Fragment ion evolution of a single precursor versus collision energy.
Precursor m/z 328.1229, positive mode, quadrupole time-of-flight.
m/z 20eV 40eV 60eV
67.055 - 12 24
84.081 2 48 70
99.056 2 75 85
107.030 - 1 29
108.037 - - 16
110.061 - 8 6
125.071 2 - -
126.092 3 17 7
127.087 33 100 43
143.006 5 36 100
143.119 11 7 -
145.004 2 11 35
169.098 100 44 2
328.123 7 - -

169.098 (C8H13N2O2+) is most intense at low collision energy but is overtaken by 143.006 (C7H5ClF+) at high collision energy.
1. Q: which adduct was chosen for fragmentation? [M+H]+
2. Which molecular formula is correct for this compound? C15H19ClFN3O2
3. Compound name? N-[(3-chloro-4-fluorophenyl)methyl]-4-acetamidopiperidine-1-carboxamide
4. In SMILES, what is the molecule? CC(=O)NC1CCN(C(=O)NCc2ccc(F)c(Cl)c2)CC1
